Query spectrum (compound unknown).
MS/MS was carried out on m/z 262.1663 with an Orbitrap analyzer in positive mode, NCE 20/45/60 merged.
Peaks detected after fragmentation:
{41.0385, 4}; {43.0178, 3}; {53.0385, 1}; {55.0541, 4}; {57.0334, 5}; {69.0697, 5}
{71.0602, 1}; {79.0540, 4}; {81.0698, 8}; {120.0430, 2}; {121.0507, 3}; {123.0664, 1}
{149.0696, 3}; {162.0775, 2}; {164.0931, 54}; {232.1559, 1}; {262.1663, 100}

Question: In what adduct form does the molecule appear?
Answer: [M+H]+
Question: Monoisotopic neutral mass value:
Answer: 261.1590
Question: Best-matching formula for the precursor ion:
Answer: C13H20N5O+
Question: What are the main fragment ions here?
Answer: 164.0931 C7H10N5+, 81.0698 C6H9+, 69.0697 C5H9+, 57.0334 C3H5O+, 55.0541 C4H7+
Question: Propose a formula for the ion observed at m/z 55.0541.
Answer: C4H7+
Question: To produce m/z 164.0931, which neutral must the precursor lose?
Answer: C6H10O
Question: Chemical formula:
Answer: C13H19N5O
Question: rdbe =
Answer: 7
Question: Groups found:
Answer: aniline nitrogen, imidazole, pyrimidine
Question: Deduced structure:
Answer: CN(C)c1ncnc2c1ncn2CC1CCCOC1
